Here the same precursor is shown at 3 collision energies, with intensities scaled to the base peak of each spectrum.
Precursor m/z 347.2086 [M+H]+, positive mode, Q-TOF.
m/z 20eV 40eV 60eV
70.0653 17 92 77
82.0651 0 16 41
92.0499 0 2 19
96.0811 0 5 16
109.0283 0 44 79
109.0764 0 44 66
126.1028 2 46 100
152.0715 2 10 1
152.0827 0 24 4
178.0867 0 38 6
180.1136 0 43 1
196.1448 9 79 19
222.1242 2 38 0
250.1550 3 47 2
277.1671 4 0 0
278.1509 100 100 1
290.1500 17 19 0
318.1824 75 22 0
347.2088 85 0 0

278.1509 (C14H20N3O3+) dominates at low energy and 126.1028 (C6H12N3+) at high energy.
{"fragments": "318.1824 C17H24N3O3+, 290.1500 C15H20N3O3+, 278.1509 C14H20N3O3+, 250.1550 C13H20N3O2+, 222.1242 C11H16N3O2+, 196.1448 C10H18N3O+, 180.1136 C9H14N3O+, 178.0867 C10H12NO2+", "formula": "C18H26N4O3", "smiles": "CC(C)c1nc(C2CCN(C(=O)C3CC(=O)N(C4CC4)C3)CC2)no1"}
